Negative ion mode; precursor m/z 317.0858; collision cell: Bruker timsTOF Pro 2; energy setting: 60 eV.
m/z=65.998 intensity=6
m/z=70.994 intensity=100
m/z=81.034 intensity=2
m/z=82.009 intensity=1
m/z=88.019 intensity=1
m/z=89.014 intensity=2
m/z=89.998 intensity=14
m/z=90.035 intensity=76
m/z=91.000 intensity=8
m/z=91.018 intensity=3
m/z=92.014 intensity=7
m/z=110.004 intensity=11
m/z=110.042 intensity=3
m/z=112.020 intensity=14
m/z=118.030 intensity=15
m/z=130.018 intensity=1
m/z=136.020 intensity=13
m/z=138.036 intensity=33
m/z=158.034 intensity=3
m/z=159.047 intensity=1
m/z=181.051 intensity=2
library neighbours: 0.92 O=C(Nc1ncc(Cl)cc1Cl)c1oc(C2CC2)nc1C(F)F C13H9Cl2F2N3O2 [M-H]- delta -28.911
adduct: [M-H]-
candidate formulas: C15H12F2N4O2 (+0.8 ppm), C13H18O9 (-6.3 ppm), C7H17ClF2N8S (-7.1 ppm), C9H17ClF2N4O4 (+7.7 ppm), C8H17F2N4O5P (+8.2 ppm); 69 CHNOPSFCl formulas within 10 ppm
formula: C15H12F2N4O2
fragments: 138.036 C7H5FNO-, 136.020 C7H3FNO-, 118.030 C7H4NO-, 112.020 C5H3FNO-, 90.035 C6H4N-
rdbe: 11
smiles: O=C(Nc1cccc2nccn12)c1oc(C2CC2)nc1C(F)F
